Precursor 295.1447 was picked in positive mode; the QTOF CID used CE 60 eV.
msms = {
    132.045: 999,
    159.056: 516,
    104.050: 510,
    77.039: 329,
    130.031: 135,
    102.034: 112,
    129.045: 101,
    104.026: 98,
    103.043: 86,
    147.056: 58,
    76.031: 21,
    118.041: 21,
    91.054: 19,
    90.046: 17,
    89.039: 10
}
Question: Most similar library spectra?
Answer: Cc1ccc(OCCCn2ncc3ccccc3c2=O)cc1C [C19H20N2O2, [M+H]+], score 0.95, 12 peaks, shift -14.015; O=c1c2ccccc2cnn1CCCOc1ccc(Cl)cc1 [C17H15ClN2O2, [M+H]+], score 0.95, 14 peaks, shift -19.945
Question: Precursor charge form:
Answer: [M+H]+
Question: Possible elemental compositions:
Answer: C10H20ClFN6O (+1.0 ppm), C18H18N2O2 (+2.0 ppm), C8H16F2N8O2 (+3.4 ppm), C8H19FN8OS (-4.2 ppm), C15H22N2O2S (-9.4 ppm); 24 CHNOPSFCl formulas within 10 ppm
Question: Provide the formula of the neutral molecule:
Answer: C18H18N2O2
Question: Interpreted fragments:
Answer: 159.056 C9H7N2O+; 147.056 C8H7N2O+; 130.031 C8H4NO+; 129.045 C8H5N2+; 104.026 C7H4O+; 77.039 C6H5+
Question: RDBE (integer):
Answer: 11
Question: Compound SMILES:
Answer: Cc1cccc(OCCCn2ncc3ccccc3c2=O)c1
Question: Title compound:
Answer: 2-[3-(3-methylphenoxy)propyl]-1,2-dihydrophthalazin-1-one
